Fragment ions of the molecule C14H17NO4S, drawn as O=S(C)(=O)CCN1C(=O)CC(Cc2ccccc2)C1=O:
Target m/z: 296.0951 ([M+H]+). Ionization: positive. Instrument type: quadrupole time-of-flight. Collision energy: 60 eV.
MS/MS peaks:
- high (over 30%): 91.055 [C7H7+] 115.055 [C9H7+] 117.071 [C9H9+]
- mid (5 to 30%): 78.986 [CH3O2S+] 127.055 [C10H7+]
- low (up to 5%): 77.039 [C6H5+] 145.066 [C10H9O+]
